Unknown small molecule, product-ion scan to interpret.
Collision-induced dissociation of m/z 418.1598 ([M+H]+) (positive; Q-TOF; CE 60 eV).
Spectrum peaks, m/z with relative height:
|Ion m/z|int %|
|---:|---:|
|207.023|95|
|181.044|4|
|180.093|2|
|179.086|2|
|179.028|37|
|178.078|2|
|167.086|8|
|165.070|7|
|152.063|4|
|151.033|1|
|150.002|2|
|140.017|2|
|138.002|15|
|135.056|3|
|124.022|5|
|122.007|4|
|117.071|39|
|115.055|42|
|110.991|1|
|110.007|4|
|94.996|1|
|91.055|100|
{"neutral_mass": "417.1511", "precursor_ion": "C24H24N3O2S+", "fragments": "179.028 C8H7N2OS+; 117.071 C9H9+; 115.055 C9H7+", "formula": "C24H23N3O2S", "rdbe": "15", "groups": "amide, benzene ring, thiophene, pyrimidine", "smiles": "Cc1c(C(=O)NCC(C)(c2ccccc2)c2ccccc2)sc2ncn(C)c(=O)c12", "name": "N-(2,2-diphenylpropyl)-3,5-dimethyl-4-oxo-3H,4H-thieno[2,3-d]pyrimidine-6-carboxamide"}
